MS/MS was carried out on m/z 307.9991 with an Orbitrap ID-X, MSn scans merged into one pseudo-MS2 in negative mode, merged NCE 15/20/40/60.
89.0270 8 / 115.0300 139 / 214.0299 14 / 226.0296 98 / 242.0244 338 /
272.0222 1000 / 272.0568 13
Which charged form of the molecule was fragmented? [M+Cl]-
What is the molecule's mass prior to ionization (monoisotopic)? 273.0305
What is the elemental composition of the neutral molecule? C13H8ClN3O2
Which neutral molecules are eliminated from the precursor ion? ClH (hydrogen chloride) to 272.0222
Notes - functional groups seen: nitro; benzene ring; imidazole; aryl chloride
Connectivity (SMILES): O=[N+]([O-])c1ccc2nc(-c3ccc(Cl)cc3)[nH]c2c1
